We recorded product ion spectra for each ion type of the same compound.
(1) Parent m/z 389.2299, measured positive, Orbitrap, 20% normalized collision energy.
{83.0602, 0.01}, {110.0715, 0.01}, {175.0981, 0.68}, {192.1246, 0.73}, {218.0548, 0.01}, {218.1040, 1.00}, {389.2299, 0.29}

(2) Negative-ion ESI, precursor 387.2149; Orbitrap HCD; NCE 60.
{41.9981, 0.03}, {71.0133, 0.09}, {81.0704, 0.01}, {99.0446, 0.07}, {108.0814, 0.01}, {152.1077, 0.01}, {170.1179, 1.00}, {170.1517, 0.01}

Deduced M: 388.2226 from 389.2299 as [M+H]+; 388.2222 from 387.2149 as [M-H]-.
- Formula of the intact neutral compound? C19H28N6O3
- Fragmentation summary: from the [M-H]- precursor, 170.1179 C9H16NO2-, 99.0446 C5H7O2-, 71.0133 C3H3O2-
- Canonical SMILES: CC(NC(=O)NC(c1nccn1C)c1nccn1C)C1CC(C(=O)O)C1(C)C
